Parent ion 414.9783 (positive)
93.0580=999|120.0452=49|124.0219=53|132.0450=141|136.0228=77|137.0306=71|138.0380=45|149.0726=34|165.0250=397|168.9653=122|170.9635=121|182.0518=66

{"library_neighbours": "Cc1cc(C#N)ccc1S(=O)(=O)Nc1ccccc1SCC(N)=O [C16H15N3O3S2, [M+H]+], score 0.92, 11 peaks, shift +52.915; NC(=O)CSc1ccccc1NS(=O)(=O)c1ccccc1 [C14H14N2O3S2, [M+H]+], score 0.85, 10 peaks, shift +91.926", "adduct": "[M+H]+", "formula": "C15H15BrN2O3S2", "precursor_ion": "C15H16BrN2O3S2+", "smiles": "C(N)(=O)CSc1ccccc1NS(=O)(=O)c1ccc(C)cc1Br", "instrument": "Bruker timsTOF Pro 2", "collision_energy": "40 eV", "ccs": "179.7"}
